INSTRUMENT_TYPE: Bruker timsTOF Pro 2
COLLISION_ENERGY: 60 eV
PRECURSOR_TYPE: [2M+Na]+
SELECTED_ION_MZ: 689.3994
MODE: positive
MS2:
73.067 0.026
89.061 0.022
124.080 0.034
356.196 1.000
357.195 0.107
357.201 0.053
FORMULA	C18H27N3O3
RDBE	7
SMILES	O=C(c1ccnn1C1CCOCC1)N1CCC(O)(C2CCC2)CC1
